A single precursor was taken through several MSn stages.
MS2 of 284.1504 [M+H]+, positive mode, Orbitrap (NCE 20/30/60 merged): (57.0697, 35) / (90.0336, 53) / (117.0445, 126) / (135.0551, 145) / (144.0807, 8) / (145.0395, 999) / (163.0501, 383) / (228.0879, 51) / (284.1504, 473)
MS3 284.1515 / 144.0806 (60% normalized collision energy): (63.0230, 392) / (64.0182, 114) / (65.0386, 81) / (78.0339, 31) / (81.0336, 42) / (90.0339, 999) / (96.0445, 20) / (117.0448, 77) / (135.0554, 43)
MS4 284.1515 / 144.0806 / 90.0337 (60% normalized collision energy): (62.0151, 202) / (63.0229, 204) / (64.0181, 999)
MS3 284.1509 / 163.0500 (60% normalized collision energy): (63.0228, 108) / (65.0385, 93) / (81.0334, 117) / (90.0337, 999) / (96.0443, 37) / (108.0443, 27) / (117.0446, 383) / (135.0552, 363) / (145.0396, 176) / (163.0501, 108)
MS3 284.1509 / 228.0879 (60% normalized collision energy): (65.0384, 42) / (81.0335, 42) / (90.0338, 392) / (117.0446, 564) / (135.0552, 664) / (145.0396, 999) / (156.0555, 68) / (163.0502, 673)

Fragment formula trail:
C15H18N5O+, minus C4H8 gives C11H10N5O+
formula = C15H17N5O
smiles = c1ccc2c(C(=O)Nc3cnn(CC(C)C)c3)ncn2c1
